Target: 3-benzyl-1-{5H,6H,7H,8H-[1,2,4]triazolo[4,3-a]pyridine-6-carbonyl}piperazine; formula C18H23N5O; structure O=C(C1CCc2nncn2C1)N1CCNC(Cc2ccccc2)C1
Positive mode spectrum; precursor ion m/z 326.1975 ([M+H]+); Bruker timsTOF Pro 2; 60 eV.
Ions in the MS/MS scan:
[78.034,0.07] "C5H4N+"
[83.061,0.09] "C4H7N2+"
[91.055,1.00] "C7H7+"
[92.050,0.20] "C6H6N+"
[98.061,0.14] "C5H8NO+"
[98.084,0.36] "C5H10N2+"
[105.071,0.09] "C8H9+"
[115.055,0.22] "C9H7+"
[117.071,0.29] "C9H9+"
[120.046,0.14] "C7H6NO+"
[122.060,0.08] "C7H8NO+"
[122.072,0.47] "C6H8N3+"
[129.070,0.08] "C10H9+"
[131.061,0.11]
[150.067,0.27] "C7H8N3O+"
[179.093,0.08] "C8H11N4O+"
